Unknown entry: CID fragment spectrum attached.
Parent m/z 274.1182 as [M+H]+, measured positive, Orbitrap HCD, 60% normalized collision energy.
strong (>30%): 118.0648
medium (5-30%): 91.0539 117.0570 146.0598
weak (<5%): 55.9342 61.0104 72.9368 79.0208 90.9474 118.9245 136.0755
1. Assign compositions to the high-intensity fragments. 118.0648 C8H8N+, 117.0570 C8H7N+, 91.0539 C7H7+
2. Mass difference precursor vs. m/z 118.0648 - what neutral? C6H8N2O3
3. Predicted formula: C14H15N3O3
4. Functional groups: amide, imide, pyridine
5. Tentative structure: O=C1CCC(NC(=O)C2CCc3cccnc32)C(=O)N1
